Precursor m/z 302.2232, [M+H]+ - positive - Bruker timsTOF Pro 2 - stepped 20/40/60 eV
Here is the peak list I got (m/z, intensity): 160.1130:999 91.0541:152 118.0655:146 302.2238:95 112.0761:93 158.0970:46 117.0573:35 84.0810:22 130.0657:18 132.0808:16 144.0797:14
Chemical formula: C18H27N3O. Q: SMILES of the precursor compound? CN(Cc1ccccc1N1CCCC1)C(=O)C1CCNCC1.
